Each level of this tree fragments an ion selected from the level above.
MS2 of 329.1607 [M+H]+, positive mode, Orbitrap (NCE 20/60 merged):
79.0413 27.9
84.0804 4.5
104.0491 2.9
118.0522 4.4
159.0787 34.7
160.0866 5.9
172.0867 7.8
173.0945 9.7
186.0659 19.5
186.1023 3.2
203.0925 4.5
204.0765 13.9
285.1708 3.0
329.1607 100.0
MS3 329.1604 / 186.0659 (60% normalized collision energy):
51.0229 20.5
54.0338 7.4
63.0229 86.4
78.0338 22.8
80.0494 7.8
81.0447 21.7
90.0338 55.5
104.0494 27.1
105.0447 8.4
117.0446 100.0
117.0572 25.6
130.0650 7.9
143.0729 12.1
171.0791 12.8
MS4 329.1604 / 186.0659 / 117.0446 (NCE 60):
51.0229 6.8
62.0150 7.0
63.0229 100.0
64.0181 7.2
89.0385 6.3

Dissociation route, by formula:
C17H21N4O3+, minus C7H13NO2 gives C10H8N3O+
Question: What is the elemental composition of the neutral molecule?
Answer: C17H20N4O3
Question: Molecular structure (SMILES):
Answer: Cn1nc(-c2ccncc2)cc1C(=O)N1CCCCC1CC(=O)O
